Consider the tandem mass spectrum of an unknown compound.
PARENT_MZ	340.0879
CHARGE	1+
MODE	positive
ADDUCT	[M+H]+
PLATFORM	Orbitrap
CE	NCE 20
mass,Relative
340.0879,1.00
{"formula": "C15H18ClN3O2S", "smiles": "Cc1c(Cl)cccc1S(=O)(=O)N1CC(Cn2ccnc2C)C1"}
